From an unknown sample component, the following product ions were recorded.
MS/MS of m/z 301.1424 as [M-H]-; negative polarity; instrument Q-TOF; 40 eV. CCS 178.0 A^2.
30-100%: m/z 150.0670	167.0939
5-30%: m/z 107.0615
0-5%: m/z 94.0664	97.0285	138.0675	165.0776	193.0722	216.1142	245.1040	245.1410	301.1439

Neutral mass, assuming [M-H]-: 301.1424 + 1.0073 = 302.1497 Da.
30 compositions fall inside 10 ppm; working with C14H18N6O2 (+1.8 ppm; RDBE 9).
Interpreting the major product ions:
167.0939 C7H11N4O-, loss of C7H6N2O
150.0670 C7H8N3O-, loss of C7H9N3O
107.0615 C6H7N2-, loss of C8H10N4O2
94.0664 C6H8N-, loss of C8H9N5O2
Which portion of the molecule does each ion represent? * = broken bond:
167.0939 *N1CCCCC1c1nc(=O)[nH][nH]1
150.0670 *N(*)C(=O)c1ccc(NC)nc1
107.0615 *c1ccc(NC)nc1
Correct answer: CNc1ccc(C(=O)N2CCCCC2c2nc(=O)[nH][nH]2)cn1 with formula C14H18N6O2
